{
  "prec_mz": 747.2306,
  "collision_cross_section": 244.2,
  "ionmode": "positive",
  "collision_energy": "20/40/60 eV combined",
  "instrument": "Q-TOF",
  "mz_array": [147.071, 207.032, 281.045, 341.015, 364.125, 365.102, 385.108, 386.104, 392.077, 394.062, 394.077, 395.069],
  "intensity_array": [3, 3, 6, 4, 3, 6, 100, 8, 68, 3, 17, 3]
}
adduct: [2M+Na]+
formula: C17H16F2N4O3
fragments: 365.102 C17H15FN4NaO3+
name: 1-{[3-(difluoromethoxy)phenyl]methyl}-3-[3-(furan-2-yl)-1-methyl-1H-pyrazol-5-yl]urea
smiles: Cn1nc(-c2ccco2)cc1NC(=O)NCc1cccc(OC(F)F)c1
